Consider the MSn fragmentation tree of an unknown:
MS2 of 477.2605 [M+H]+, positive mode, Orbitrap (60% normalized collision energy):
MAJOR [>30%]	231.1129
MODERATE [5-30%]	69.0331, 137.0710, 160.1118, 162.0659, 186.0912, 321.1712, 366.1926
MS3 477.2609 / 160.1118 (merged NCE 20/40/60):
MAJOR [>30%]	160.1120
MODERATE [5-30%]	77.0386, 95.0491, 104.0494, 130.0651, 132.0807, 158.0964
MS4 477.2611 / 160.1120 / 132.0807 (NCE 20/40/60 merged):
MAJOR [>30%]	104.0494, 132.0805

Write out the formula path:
C26H33N6O3+, minus C15H19N5O3 gives C11H14N+, minus C2H4 gives C9H10N+
Q: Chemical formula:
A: C26H32N6O3
Q: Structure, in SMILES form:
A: NC(=O)C1CCCN(c2ccc(C(=O)Nc3ccc(N4CCN(C(=O)C5CC5)CC4)nc3)cc2)C1
